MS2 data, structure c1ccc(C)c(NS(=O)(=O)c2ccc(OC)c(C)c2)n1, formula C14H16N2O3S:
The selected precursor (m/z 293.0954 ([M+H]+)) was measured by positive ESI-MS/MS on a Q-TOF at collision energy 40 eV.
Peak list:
moz:77.039 height:19 ion:C6H5+
moz:80.050 height:12 ion:C5H6N+
moz:81.058 height:11
moz:91.055 height:78 ion:C7H7+
moz:93.071 height:4 ion:C7H9+
moz:105.035 height:5 ion:C7H5O+
moz:106.042 height:10 ion:C7H6O+
moz:107.061 height:14 ion:C6H7N2+
moz:108.069 height:100 ion:C6H8N2+
moz:121.065 height:35 ion:C8H9O+
moz:137.060 height:24
moz:149.072 height:8
moz:169.033 height:3 ion:C8H9O2S+
moz:183.092 height:10
moz:184.100 height:6
moz:185.028 height:4 ion:C8H9O3S+
moz:196.100 height:3
moz:211.087 height:6
moz:212.095 height:58
moz:227.119 height:18
CCS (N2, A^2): 165.7
